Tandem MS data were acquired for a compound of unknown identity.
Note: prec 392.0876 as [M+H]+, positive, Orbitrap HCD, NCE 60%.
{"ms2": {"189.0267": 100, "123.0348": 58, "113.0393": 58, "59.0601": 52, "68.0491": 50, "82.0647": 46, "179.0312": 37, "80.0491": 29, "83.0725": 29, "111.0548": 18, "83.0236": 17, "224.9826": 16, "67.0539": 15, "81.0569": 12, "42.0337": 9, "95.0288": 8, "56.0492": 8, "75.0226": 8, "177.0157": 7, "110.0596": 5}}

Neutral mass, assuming [M+H]+: 392.0876 - 1.0073 = 391.0803 Da.
formula_candidates=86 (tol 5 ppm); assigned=C15H16F3N3O4S; error=-2.7 ppm; rdbe=8
What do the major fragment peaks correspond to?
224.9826 C7H4F3O3S+, loss of C8H13N3O
111.0548 C5H7N2O+, loss of C10H10F3NO3S
83.0725 C5H9N+, loss of C10H8F3N2O4S
83.0236 C3H3N2O+, loss of C12H14F3NO3S
82.0647 C5H8N+, loss of C10H9F3N2O4S
81.0569 C5H7N+, loss of C10H10F3N2O4S
80.0491 C5H6N+, loss of C10H11F3N2O4S
68.0491 C4H6N+, loss of C11H11F3N2O4S
67.0539 C5H7+, loss of C10H10F3N3O4S
Product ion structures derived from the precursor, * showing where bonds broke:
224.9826 *S(=O)(=O)c1ccc(OC(F)(F)F)cc1
83.0725 *C1CCCN(*)C1
83.0236 *c1nc(C)no1
82.0647 *C1CCCN(*)C1
The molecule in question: 3-(3-methyl-1,2,4-oxadiazol-5-yl)-1-[4-(trifluoromethoxy)benzenesulfonyl]piperidine (C15H16F3N3O4S), SMILES C1CCC(c2nc(C)no2)CN1S(=O)(=O)c1ccc(OC(F)(F)F)cc1.
